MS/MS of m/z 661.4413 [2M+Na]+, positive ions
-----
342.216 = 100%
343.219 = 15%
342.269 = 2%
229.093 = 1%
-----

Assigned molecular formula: C18H29N3O2. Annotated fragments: 342.216 C18H29N3NaO2+. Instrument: Bruker timsTOF Pro 2. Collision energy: 20 eV. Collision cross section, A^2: 253.2.
